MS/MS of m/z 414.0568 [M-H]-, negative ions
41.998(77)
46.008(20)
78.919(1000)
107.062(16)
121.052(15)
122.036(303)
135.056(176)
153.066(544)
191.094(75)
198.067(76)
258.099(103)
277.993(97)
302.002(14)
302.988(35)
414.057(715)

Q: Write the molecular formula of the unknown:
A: C18H18BrN5O2
Q: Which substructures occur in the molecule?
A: amide, benzene ring, pyrazole, pyrimidine, aryl bromide
Q: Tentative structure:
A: CCCc1cc(=O)nc(-n2nc(C)cc2NC(=O)c2ccccc2Br)[nH]1
Q: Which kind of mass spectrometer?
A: Orbitrap ID-X
Q: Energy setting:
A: NCE 20/45/60 merged
